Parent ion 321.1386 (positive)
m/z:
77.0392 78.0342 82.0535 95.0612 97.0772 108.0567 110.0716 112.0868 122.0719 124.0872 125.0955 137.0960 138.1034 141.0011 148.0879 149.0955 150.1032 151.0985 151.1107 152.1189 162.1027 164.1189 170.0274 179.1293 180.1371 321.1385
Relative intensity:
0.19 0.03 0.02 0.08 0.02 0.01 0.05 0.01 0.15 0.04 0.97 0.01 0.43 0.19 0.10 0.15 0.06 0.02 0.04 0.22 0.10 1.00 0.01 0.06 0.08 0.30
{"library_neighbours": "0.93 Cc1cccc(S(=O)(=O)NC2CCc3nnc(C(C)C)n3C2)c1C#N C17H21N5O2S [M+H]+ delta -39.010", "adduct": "[M+H]+", "neutral_mass": "320.1307", "candidate_formulas": "C16H26Cl2O2 (+1.1 ppm), C9H19F3N4O5 (+1.8 ppm), C15H20N4O2S (+2.0 ppm), C10H21ClN8S (+4.6 ppm), C22H21Cl (-5.8 ppm); 47 CHNOPSFCl formulas within 10 ppm", "formula": "C15H20N4O2S", "smiles": "CC(C)c1nnc2n1CC(NS(=O)(=O)c1ccccc1)CC2", "instrument": "Bruker timsTOF Pro 2", "collision_energy": "40 eV", "ccs": "171.8"}
